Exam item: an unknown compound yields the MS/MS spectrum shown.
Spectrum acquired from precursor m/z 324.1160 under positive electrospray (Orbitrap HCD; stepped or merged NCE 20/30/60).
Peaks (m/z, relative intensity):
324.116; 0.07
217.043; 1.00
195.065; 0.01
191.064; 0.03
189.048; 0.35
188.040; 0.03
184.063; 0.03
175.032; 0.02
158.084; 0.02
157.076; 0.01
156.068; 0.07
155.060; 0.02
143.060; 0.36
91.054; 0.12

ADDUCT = [M+H]+
NEUTRAL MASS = 323.1092
DIAGNOSTIC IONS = 91.054 = benzyl/tropylium
FORMULA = C18H17N3OS
GROUPS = amide; thioether; benzene ring
SMILES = Cc1nc2ccccc2nc1SCC(=O)NCc1ccccc1
